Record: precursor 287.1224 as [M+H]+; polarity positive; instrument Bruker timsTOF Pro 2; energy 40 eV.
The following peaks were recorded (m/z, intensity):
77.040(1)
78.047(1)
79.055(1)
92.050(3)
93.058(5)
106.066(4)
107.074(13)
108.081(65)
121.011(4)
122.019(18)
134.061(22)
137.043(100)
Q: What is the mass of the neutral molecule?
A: 286.1140
Q: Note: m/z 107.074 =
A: C7H9N+
Q: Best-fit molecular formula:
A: C16H18N2OS
Q: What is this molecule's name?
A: 2-(3-methylpyridin-4-yl)-N-{[4-(methylsulfanyl)phenyl]methyl}acetamide
Q: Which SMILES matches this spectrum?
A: CSc1ccc(CNC(=O)Cc2ccncc2C)cc1
